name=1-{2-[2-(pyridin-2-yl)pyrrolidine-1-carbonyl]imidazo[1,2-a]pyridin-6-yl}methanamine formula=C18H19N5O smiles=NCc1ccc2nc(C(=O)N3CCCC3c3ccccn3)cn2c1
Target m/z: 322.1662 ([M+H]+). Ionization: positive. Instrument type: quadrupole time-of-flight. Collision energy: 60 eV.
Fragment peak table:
Dominant [above 30% of base peak]: m/z 92.0496 [C6H6N+]; 117.0577 [C8H7N+]; 119.0609 [C7H7N2+]; 174.0670 [C9H8N3O+]
Intermediate [5-30%]: m/z 78.0339 [C5H4N+]; 102.0342 [C7H4N+]; 117.0451 [C7H5N2+]; 129.0449 [C8H5N2+]; 132.0811 [C9H10N+]; 145.0399 [C8H5N2O+]; 146.0718 [C8H8N3+]; 147.0550 [C8H7N2O+]; 157.0407 [C9H5N2O+]; 158.0476
CCS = 176.3
